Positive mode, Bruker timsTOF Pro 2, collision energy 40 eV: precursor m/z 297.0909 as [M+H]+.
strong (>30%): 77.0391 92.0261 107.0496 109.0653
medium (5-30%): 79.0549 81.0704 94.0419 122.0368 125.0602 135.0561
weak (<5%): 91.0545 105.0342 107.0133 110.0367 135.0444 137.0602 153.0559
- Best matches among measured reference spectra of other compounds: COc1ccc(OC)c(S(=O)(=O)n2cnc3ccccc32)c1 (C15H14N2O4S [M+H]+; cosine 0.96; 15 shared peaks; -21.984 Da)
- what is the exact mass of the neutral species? 296.0831
- Formulas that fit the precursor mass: C13H16N2O4S (+1.8 ppm), C16H12F4O (+4.0 ppm), C10H14F2N2O6 (+5.5 ppm); 49 CHNOPSFCl formulas within 10 ppm
- So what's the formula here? C13H16N2O4S
- 2D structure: COc1ccc(OC)c(S(=O)(=O)n2nc(C)cc2C)c1
